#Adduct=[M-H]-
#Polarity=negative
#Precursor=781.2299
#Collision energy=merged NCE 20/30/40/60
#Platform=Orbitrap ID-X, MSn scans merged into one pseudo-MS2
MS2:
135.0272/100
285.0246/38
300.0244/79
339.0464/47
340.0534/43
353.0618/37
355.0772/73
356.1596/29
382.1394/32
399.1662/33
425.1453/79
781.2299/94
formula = C39H39ClN8O6S
smiles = Cc1sc2c(c1C)C(c1ccc(Cl)cc1)=NC(CC(=O)NCCCCCC(=O)NCc1cccc3c1C(=O)N(C1CCC(=O)NC1=O)C3=O)c1nnc(C)n1-2
name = PROTAC BET Degrader-10
